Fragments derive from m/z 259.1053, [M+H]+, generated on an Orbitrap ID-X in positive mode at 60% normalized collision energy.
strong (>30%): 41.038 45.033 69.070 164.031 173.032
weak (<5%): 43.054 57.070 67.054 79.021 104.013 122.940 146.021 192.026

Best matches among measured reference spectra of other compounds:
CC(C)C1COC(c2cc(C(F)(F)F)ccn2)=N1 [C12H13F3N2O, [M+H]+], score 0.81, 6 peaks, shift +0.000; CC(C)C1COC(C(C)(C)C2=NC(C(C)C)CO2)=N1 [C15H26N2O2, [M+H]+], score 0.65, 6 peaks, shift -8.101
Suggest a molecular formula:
C12H13F3N2O
Fragment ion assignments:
173.032 C7H4F3N2+, 69.070 C5H9+, 45.033 C2H5O+
Key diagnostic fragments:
57.070 = butyl cation
Can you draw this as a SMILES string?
CC(C)C1COC(c2ccc(C(F)(F)F)cn2)=N1
